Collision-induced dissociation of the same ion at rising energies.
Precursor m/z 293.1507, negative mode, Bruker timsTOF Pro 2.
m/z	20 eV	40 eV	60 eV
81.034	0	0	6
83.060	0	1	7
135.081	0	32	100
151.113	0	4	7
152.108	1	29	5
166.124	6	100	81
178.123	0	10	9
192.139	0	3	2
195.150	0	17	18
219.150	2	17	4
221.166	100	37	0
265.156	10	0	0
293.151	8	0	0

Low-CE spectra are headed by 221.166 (C13H21N2O-); high-CE spectra are headed by 135.081 (C9H11O-).
ADDUCT: [M-H]-
FRAGMENTS: 265.156 C14H21N2O3-; 221.166 C13H21N2O-; 219.150 C13H19N2O-; 195.150 C11H19N2O-; 178.123 C11H16NO-; 166.124 C10H16NO-; 152.108 C9H14NO-; 135.081 C9H11O-
FORMULA: C15H22N2O4
SMILES: O=C(O)C(=O)N1CCN(C(=O)CC2CC3CCC2C3)CC1
NAME: 2-[4-(2-{bicyclo[2.2.1]heptan-2-yl}acetyl)piperazin-1-yl]-2-oxoacetic acid
